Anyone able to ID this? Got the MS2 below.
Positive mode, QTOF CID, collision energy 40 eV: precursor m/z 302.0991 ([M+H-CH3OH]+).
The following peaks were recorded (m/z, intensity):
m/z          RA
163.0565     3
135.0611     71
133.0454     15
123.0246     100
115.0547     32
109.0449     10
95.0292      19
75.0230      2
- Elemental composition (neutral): C18H17F2NO3
- Proposed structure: COC(=O)C(CNC(=O)c1ccc(F)cc1)Cc1ccc(F)cc1
